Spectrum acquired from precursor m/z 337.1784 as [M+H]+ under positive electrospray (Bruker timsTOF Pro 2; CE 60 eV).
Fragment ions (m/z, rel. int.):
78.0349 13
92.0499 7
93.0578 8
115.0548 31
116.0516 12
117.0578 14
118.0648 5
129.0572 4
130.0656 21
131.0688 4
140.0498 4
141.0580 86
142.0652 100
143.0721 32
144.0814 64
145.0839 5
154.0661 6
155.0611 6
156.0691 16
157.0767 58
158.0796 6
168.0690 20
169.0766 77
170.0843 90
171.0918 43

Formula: C18H20N6O
Smiles: COC1CN(Cc2ccc(-c3ccccn3)nc2)CC1c1c[nH]nn1
Name: 5-{[(3S,4S)-3-methoxy-4-(1H-1,2,3-triazol-4-yl)pyrrolidin-1-yl]methyl}-2,2'-bipyridine
